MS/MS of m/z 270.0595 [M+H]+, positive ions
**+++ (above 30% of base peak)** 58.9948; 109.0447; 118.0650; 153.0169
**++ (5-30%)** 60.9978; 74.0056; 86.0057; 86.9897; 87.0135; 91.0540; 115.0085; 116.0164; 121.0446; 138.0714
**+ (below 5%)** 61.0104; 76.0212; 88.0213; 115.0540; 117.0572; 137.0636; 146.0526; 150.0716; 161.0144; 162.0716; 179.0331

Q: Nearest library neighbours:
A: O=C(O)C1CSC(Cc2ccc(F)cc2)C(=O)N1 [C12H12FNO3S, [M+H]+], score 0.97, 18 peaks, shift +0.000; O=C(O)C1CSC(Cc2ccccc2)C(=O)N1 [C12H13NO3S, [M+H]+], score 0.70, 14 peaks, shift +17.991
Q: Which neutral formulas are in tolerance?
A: C12H12FNO3S (+0.1 ppm), C10H14F3NS2 (+0.9 ppm), C15H11NO2S (+4.4 ppm), C7H12F5NO2S (+5.0 ppm); 16 CHNOPSFCl formulas within 5 ppm
Q: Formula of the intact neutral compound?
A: C12H12FNO3S
Q: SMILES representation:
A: O=C(O)C1CSC(Cc2ccccc2F)C(=O)N1
Q: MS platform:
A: Orbitrap ID-X
Q: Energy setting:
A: NCE 60
